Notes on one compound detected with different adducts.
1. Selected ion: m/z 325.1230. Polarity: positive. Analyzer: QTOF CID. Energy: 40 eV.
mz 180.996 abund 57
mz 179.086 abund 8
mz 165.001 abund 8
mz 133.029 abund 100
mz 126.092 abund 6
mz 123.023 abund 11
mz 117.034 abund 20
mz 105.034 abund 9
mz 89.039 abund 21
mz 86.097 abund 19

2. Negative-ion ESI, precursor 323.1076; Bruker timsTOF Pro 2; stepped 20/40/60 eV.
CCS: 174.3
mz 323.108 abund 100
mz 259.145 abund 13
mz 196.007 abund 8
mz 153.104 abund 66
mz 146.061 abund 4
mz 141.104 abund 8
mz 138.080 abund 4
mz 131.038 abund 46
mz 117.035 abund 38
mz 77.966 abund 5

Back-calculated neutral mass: 324.1157 from 325.1230 as [M+H]+; 324.1149 from 323.1076 as [M-H]-.
{"formula": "C15H20N2O4S", "fragments": "from the [M-H]- precursor, 196.007 C8H6NO3S-; 141.104 C7H13N2O-; 117.035 C8H5O-; 77.966 NO2S-", "smiles": "CNC(=O)C(CC(C)C)NS(=O)(=O)c1cc2ccccc2o1"}
